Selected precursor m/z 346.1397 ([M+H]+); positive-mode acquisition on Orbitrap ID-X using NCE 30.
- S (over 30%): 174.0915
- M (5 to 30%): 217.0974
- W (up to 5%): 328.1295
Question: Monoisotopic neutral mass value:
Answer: 345.1325
Question: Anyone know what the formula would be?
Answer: C17H19N3O5
Question: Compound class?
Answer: Organoheterocyclic compounds / Azolidines
Question: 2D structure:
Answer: COc1ccc2[nH]cc(CCN3C(=O)NC(CCC(=O)O)C3=O)c2c1
